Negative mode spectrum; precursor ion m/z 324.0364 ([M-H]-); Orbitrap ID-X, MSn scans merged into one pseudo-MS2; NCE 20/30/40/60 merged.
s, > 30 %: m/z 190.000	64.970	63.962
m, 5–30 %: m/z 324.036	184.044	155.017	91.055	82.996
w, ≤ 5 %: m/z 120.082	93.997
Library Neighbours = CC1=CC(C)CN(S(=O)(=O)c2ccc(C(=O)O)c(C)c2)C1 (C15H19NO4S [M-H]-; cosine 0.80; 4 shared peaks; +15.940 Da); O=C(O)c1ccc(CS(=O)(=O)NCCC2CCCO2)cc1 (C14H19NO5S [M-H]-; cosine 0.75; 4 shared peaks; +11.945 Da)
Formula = C14H15NO4S2
Smiles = Cc1ccc(C(=O)O)cc1S(=O)(=O)N(C)Cc1cccs1
